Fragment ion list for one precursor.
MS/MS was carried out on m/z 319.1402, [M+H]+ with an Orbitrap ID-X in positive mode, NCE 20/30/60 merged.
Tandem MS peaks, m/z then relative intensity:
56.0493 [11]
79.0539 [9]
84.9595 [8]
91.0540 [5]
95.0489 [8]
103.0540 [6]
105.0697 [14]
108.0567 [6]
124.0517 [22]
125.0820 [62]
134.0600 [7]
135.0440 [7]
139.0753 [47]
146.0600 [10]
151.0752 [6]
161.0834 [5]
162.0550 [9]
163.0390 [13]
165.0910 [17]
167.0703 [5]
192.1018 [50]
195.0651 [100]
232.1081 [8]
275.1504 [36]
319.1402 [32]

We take [M+H]+, so the intact neutral weighs 319.1402 - 1.0073 = 318.1329 Da.
25 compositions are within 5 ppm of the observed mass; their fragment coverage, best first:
C15H18N4O4 +0.4 ppm, 98%
C12H19FN4O5 -3.2 ppm, 90%
C13H23N2O5P -4.8 ppm, 71%
C9H19N8O3P +3.6 ppm, 69%
The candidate C15H18N4O4 wins on explained fragment intensity; error +0.4 ppm, RDBE 9.
Fragment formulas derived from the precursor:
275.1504 C14H19N4O2+, loss of carbon dioxide (CO2)
195.0651 C10H11O4+, loss of C5H8N4
192.1018 C11H14NO2+, loss of C4H5N3O2
163.0390 C9H7O3+, loss of C6H12N4O
139.0753 C8H11O2+, loss of C7H8N4O2
125.0820 C5H9N4+, loss of C10H10O4
124.0517 C7H8O2+, loss of C8H11N4O2
105.0697 C8H9+, loss of C7H10N4O4
56.0493 C3H6N+, loss of C12H13N3O4
Observed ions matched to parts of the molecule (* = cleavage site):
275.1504 *C(c1cc(OC)cc(OC)c1)N1CCn2ncnc2C1
195.0651 *C(C(=O)O)c1cc(OC)cc(OC)c1
139.0753 *c1cc(OC)cc(OC)c1
125.0820 *N1CCn2ncnc2C1
The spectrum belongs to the C15H18N4O4 compound COc1cc(OC)cc(C(C(=O)O)N2CCn3ncnc3C2)c1.
Note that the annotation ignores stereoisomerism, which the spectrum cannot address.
